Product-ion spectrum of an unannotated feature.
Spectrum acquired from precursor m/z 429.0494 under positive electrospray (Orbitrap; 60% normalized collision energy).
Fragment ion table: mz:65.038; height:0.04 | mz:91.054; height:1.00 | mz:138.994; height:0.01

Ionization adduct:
[M+H]+
Enter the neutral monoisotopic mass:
428.0420
Precursor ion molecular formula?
C21H18ClN2O2S2+
What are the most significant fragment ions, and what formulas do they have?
91.054 C7H7+
Label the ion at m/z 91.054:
C7H7+
How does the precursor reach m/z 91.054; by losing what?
C14H11ClN2O2S2
Are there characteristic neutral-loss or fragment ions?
91.054 = benzyl/tropylium
Based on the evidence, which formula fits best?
C21H17ClN2O2S2
double_bond_equivalents:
14
Which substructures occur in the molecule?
ketone, thioether, benzene ring, pyrimidine, aryl chloride
Please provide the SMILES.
c12nc(SCC(=O)c3ccc(Cl)cc3)n(Cc3ccccc3)c(=O)c1SCC2
